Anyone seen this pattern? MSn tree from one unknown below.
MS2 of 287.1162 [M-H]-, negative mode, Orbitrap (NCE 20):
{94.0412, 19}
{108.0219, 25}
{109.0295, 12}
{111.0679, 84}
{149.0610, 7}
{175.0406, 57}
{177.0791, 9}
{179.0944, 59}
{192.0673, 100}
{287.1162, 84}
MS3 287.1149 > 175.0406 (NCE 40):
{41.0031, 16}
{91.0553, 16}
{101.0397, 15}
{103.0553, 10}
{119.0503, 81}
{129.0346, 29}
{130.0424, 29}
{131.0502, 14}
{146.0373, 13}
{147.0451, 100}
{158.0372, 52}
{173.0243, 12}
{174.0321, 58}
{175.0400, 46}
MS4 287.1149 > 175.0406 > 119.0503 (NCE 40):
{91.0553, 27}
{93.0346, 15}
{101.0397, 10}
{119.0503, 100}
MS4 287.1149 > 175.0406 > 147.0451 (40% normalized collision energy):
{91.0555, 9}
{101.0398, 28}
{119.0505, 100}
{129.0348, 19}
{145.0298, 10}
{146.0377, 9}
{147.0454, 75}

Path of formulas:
C14H15N4O3- -(C4H8N4)-> C10H7O3- -(C2O2)-> C8H7O-
C14H15N4O3- -(C4H8N4)-> C10H7O3- -(CO)-> C9H7O2-
Proposed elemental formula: C14H16N4O3
Inferred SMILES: CC(NC(=O)C1Oc2ccccc2OC1C)c1ncn[nH]1
